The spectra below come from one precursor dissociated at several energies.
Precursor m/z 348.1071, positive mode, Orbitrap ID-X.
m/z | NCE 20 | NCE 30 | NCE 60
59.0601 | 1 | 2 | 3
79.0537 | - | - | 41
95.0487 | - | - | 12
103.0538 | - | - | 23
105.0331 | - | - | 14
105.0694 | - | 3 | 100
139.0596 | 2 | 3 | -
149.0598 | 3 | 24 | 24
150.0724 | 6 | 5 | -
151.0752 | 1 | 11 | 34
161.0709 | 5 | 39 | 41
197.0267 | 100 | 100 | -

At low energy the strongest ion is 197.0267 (C9H9O3S+), but at high energy 105.0694 (C8H9+) outgrows it.
adduct	[M+H]+
formula	C15H19F2NO4S
smiles	O=S(=O)(c1ccc2c(c1)CCCO2)N1CCOCC1CC(F)F
